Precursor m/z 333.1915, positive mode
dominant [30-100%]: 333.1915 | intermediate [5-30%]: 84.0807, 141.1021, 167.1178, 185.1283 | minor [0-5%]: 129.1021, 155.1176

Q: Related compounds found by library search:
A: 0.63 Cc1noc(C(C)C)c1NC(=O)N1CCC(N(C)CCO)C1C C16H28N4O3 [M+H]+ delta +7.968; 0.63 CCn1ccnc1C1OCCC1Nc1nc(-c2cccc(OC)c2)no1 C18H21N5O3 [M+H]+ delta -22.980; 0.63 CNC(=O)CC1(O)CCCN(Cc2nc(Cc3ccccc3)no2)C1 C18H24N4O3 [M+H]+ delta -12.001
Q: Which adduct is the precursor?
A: [M+H]+
Q: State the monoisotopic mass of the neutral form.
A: 332.1848
Q: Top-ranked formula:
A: C17H24N4O3
Q: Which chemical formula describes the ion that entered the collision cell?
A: C17H25N4O3+
Q: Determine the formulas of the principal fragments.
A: 167.1178 C9H15N2O+, 141.1021 C7H13N2O+, 84.0807 C5H10N+
Q: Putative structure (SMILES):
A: COc1cncc(C(=O)NC2CN(C3CCCN(C)C3=O)C2)c1C
Q: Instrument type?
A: Orbitrap ID-X
Q: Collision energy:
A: NCE 20%
